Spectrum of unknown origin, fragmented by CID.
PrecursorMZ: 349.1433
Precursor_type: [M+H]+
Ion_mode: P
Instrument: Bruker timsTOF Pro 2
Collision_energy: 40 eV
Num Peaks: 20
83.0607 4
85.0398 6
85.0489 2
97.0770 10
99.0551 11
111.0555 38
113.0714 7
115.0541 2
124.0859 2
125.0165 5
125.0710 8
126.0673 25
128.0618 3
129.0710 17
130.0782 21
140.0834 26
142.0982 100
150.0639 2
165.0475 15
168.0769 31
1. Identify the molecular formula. C17H21ClN4O2
2. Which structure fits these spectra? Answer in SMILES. O=C(NC1CC(c2ccc(Cl)cc2)C1)N1CCN2C(=O)NCC2C1
